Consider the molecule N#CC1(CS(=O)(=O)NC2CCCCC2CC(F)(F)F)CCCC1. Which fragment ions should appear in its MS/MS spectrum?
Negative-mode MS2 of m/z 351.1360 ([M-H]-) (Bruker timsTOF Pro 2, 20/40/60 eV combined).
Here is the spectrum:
117.0454 2
127.0222 2 C6H7OS-
140.0886 2 C8H11FN-
145.0330 10 C6H9O2S-
145.0772 7
170.0283 13 C7H8NO2S-
187.0546 4 C7H11N2O2S-
263.0866 3
291.1193 19 C15H19N2O2S-
311.1251 15 C15H20FN2O2S-
331.1311 54 C15H21F2N2O2S-
351.1372 100 C15H22F3N2O2S-
